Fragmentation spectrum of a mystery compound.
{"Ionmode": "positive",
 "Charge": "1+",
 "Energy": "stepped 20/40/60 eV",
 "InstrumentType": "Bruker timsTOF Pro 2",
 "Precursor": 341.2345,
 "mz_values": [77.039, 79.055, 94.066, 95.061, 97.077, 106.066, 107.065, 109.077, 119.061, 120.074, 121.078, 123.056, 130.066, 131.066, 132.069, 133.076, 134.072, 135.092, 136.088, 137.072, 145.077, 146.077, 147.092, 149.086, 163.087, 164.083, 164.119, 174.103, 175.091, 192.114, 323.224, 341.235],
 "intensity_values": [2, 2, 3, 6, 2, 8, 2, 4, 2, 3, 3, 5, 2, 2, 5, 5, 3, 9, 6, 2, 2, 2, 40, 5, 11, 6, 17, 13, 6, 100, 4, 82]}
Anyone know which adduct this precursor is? [M+H]+. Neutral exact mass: 340.2263. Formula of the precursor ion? C20H29N4O+. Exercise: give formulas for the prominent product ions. 192.114 C10H14N3O+; 174.103 C10H12N3+; 164.119 C9H14N3+; 164.083 C8H10N3O+; 163.087 C9H11N2O+; 147.092 C9H11N2+; 135.092 C8H11N2+; 106.066 C7H8N+. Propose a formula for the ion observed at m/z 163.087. C9H11N2O+. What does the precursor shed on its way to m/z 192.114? C10H15N. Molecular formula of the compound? C20H28N4O. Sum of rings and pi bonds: 9. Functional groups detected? amide, secondary amine, benzene ring, piperidine, pyrazole. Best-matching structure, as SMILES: CCc1ccc(NC(=O)c2cn(C)nc2C2CCCNC2)cc1CC. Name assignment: N-(3,4-diethylphenyl)-1-methyl-3-(piperidin-3-yl)-1H-pyrazole-4-carboxamide.
